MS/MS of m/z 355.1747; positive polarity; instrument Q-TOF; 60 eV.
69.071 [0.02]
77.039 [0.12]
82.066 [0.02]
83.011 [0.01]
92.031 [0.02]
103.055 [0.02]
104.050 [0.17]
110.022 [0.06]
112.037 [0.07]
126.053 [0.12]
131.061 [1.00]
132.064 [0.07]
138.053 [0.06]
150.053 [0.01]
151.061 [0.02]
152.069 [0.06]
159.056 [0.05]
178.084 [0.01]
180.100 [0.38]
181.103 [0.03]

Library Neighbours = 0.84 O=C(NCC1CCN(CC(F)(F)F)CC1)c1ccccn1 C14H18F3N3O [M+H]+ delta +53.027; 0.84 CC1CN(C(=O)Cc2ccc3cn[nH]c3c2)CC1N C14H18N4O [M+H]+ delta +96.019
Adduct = [M+H]+
Candidate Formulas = C17H21F3N4O (+1.9 ppm), C14H23ClN8O (-2.6 ppm), C11H23F5N4O3 (-4.5 ppm), C12H24F2N6O2S (+7.0 ppm); 52 CHNOPSFCl formulas within 10 ppm
Formula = C17H21F3N4O
Fragments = 180.100 C8H13F3N+, 131.061 C8H7N2+, 126.053 C4H7F3N+
Smiles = O=C(Cc1n[nH]c2ccccc12)NCC1CCN(CC(F)(F)F)CC1
